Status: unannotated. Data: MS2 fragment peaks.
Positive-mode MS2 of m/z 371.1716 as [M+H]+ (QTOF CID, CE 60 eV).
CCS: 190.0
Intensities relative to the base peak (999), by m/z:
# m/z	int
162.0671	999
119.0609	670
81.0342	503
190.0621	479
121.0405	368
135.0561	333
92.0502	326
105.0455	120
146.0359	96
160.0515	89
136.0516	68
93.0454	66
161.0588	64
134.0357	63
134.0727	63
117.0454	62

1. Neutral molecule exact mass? 370.1641
2. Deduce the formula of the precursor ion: C19H23N4O4+
3. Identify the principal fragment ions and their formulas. 190.0621 C9H8N3O2+; 162.0671 C8H8N3O+; 135.0561 C7H7N2O+; 121.0405 C6H5N2O+; 119.0609 C7H7N2+; 105.0455 C6H5N2+; 92.0502 C6H6N+; 81.0342 C5H5O+
4. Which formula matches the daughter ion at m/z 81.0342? C5H5O+
5. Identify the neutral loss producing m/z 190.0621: C10H15NO2
6. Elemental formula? C19H22N4O4
7. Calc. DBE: 11
8. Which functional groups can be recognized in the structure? urea; furan; pyrazole
9. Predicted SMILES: Cn1nc(-c2ccco2)cc1NC(=O)N(Cc1ccco1)CC1CCCO1
10. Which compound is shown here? 3-[3-(furan-2-yl)-1-methyl-1H-pyrazol-5-yl]-1-[(furan-2-yl)methyl]-1-[(oxolan-2-yl)methyl]urea
